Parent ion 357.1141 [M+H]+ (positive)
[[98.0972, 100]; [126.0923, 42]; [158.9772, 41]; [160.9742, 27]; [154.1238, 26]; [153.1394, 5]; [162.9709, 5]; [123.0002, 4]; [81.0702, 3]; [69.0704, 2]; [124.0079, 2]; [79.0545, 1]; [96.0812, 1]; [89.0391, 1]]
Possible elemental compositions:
C14H21N4O3PS (-1.1 ppm), C12H24N2O6S2 (-2.1 ppm), C17H22Cl2N2O2 (+2.8 ppm), C11H22FN4O4PS (-4.3 ppm); 109 CHNOPSFCl formulas within 10 ppm
Molecular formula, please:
C17H22Cl2N2O2
Top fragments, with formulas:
158.9772 C7H5Cl2+, 154.1238 C9H16NO+, 153.1394 C9H17N2+, 126.0923 C7H12NO+, 98.0972 C6H12N+
Equivalents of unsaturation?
7
Connectivity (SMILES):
O=C(Cc1ccc(Cl)c(Cl)c1)NCCCN1CCCCCC1=O
MS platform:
Bruker timsTOF Pro 2
Energy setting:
60 eV
CCS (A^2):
187.4
